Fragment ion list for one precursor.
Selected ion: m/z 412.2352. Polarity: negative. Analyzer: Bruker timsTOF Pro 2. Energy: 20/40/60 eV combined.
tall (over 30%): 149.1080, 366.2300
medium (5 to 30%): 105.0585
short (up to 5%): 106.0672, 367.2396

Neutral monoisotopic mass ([M+HCOO]-): 412.2352 - 44.9982 = 367.2370 Da
Mass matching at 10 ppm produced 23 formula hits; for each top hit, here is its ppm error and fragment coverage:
C21H29N5O -0.6 ppm, 100%
C16H29F4N5 +3.0 ppm, 100%
C20H33NO5 +3.1 ppm, 100%
C18H30FN5O2 -3.7 ppm, 100%
C19H34N3O2P -5.1 ppm, 100%
Candidates C21H29N5O and C16H29F4N5 share identical fragment coverage; final call C21H29N5O (-0.6 ppm, RDBE 10).
Working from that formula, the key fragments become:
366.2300 C21H28N5O-, loss of formic acid from the adduct (CH2O2)
149.1080 C9H13N2-, loss of C13H17N3O3
105.0585 C7H7N-, loss of C15H23N4O3
Which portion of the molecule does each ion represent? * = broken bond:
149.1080 *Nc1cccc(CN(C)C)c1
105.0585 *Cc1cccc(N*)c1
The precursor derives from 3-{3-[(dimethylamino)methyl]phenyl}-1-{1-[(pyridin-2-yl)methyl]piperidin-4-yl}urea (C21H29N5O), SMILES CN(C)Cc1cccc(NC(=O)NC2CCN(Cc3ccccn3)CC2)c1.
